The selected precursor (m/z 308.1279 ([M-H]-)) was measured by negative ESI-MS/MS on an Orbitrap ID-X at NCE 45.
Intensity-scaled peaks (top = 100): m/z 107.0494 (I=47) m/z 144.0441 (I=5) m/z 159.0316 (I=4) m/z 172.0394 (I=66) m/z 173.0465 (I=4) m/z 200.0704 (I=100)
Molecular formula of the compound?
C19H19NO3
What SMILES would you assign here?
O=c1c(CCCOCc2ccccc2)c(O)[nH]c2ccccc12
